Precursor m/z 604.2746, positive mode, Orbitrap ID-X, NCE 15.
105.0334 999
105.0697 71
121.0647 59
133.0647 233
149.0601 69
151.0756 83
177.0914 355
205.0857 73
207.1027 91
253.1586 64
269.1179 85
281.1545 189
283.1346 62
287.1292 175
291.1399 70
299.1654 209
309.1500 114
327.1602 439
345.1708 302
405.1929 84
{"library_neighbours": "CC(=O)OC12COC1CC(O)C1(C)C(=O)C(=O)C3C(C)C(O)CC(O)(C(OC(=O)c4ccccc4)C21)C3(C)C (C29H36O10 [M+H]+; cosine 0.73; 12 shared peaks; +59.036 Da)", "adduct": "[M+NH4]+", "formula": "C31H38O11"}
